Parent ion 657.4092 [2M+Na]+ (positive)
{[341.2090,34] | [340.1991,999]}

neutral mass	317.2103
formula	C18H27N3O2
instrument	Bruker timsTOF Pro 2
collision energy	20 eV
ccs	267.8
